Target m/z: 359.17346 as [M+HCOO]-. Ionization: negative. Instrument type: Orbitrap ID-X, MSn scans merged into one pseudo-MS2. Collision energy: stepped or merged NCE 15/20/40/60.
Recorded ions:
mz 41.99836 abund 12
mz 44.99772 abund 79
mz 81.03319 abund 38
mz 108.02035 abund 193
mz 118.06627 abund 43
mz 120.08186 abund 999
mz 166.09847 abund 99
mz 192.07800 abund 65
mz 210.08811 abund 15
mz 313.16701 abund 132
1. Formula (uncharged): C17H22N4O2
2. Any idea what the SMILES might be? Cc1ccc(NC(=O)Nc2cnn(C3CCOCC3)c2)cc1C
